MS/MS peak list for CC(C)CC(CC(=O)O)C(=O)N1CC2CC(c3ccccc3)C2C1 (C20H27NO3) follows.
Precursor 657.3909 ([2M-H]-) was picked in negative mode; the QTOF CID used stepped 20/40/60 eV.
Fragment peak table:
111.0814 ... 7 (C7H11O-); 155.0701 ... 19 (C8H11O3-); 155.0750 ... 9 (C11H9N-); 328.1914 ... 100 (C20H26NO3-)
Collision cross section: 252.8
